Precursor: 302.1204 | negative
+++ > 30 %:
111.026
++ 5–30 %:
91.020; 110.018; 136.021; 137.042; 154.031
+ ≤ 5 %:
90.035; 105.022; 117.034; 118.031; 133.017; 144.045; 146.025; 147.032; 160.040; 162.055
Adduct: [M-H]-
Neutral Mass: 303.1271
Formula: C17H18FNO3
Smiles: CC(NC(=O)c1ccc(O)cc1F)C(O)Cc1ccccc1
Instrument: Bruker timsTOF Pro 2
Collision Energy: 60 eV
Ccs: 176.4
